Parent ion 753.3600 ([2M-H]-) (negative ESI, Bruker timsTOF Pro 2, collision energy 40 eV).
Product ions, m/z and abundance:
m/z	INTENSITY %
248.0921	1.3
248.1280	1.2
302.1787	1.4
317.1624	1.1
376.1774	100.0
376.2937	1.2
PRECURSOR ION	C40H53N2O12-
FORMULA	C20H27NO6
RDBE	8
SMILES	COc1cc(C(=O)N(CC(=O)O)C2CCOCC2)ccc1OC1CCCC1
NAME	2-{1-[4-(cyclopentyloxy)-3-methoxyphenyl]-N-(oxan-4-yl)formamido}acetic acid
